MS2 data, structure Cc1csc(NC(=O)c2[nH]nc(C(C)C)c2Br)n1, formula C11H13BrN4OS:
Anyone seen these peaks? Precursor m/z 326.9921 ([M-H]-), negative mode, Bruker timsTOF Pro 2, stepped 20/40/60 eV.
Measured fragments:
# DOMINANT (above 30% of base peak)
78.9191 [Br-] 186.9878 [C6H8BrN2-] 326.9927 [C11H12BrN4OS-]
# INTERMEDIATE (5-30%)
113.0171 [C4H5N2S-] 117.9299
# MINOR (below 5%)
107.0614 [C6H7N2-] 214.9264
Ion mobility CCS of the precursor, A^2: 166.8
